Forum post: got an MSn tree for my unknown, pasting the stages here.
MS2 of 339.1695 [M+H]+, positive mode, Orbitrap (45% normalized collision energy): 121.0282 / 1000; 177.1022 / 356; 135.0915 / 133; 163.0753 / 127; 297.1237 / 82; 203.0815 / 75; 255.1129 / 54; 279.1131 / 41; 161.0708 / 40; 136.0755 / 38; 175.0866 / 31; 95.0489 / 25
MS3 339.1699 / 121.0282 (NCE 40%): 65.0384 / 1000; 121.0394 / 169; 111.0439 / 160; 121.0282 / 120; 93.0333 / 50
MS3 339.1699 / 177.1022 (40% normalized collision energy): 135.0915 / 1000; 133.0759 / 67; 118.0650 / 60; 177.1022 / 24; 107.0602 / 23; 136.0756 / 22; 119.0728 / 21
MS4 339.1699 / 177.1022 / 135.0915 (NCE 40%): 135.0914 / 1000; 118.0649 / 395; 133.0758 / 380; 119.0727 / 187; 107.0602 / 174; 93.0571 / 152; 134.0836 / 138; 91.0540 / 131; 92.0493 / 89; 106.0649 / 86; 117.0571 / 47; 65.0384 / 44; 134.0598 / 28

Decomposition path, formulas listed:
C20H23N2O3+, minus C13H18N2O gives C7H5O2+
C20H23N2O3+, minus C10H10O2 gives C10H13N2O+, minus C2H2O gives C8H11N2+
{"formula": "C20H22N2O3", "smiles": "CC(=O)N1CCc2ccc(NC(=O)c3ccc(OC(C)C)cc3)cc21"}
